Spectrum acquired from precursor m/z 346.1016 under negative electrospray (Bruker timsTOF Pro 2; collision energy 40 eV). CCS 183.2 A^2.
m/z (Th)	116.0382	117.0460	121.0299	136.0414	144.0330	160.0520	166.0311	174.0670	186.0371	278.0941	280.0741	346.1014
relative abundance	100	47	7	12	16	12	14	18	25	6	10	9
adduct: [M-H]-
formula: C17H15F2N3O3
smiles: COc1cc(CNC(=O)c2ccc3[nH]cnc3c2)ccc1OC(F)F
